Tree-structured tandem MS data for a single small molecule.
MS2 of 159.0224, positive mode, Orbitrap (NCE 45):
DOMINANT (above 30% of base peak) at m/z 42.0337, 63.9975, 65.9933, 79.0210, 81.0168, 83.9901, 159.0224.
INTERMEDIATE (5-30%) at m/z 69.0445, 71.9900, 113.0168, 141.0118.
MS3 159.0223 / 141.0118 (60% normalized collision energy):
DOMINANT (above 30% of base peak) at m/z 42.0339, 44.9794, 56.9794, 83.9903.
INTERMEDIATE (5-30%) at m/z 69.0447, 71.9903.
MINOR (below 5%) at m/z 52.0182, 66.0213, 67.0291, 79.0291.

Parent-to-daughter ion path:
C5H7N2O2S+, minus H2O gives C5H5N2OS+
1. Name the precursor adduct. [M+H]+
2. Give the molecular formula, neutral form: C5H6N2O2S
3. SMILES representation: CNc1nc(C(=O)O)cs1
